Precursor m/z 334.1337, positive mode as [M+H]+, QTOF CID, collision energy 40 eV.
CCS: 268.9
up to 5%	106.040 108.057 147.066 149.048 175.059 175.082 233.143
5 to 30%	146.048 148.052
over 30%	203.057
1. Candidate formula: C15H19N5O2S
2. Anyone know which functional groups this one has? amide, thioether, pyrazole
3. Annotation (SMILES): Cc1c(C(=O)NC2CCSC(C)C2)cnn1-c1ccc(=O)[nH]n1
